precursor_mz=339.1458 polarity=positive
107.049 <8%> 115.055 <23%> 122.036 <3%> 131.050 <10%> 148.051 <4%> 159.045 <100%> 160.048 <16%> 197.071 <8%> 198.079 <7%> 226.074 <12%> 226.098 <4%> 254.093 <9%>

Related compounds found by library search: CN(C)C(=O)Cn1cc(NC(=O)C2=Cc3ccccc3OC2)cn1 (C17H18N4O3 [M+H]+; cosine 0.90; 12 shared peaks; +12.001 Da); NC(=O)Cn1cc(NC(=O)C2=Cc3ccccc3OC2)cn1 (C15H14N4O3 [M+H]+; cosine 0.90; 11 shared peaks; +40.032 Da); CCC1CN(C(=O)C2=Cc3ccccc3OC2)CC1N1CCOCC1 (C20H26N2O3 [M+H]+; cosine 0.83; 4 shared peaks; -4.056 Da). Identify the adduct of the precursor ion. [M+H]+. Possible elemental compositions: C18H18N4O3 (+1.9 ppm), C12H20F2N4O5 (-4.9 ppm), C15H22N4O3S (-8.1 ppm); 54 CHNOPSFCl formulas within 10 ppm. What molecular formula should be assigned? C18H18N4O3. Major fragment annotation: 254.093 C14H12N3O2+; 226.074 C13H10N2O2+; 159.045 C10H7O2+; 131.050 C9H7O+; 115.055 C9H7+. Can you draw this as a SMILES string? O=C(Cn1cc(NC(=O)C2=Cc3ccccc3OC2)cn1)NC1CC1. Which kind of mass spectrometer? Bruker timsTOF Pro 2. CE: 40 eV. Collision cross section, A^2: 191.9.
